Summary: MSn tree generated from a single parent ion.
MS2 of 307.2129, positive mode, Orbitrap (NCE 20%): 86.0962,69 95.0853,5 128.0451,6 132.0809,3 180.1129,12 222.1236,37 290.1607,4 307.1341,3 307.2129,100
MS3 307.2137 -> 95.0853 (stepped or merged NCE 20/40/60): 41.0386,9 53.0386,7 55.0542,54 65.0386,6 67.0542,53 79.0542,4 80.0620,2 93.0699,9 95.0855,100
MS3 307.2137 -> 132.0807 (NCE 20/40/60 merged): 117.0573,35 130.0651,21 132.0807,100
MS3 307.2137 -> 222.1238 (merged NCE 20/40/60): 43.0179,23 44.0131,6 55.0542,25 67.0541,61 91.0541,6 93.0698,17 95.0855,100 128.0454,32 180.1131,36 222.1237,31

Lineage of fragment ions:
C16H27N4O2+ -(C9H16N4O2)-> C7H11+
C16H27N4O2+ -(C5H11N)-> C11H16N3O2+
1. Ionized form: [M+H]+
2. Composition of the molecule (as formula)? C16H26N4O2
3. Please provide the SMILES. Cc1nc(C(=O)NCC2(N3CCCCC3)CCCCC2)no1
4. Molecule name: 5-methyl-N-{[1-(piperidin-1-yl)cyclohexyl]methyl}-1,2,4-oxadiazole-3-carboxamide
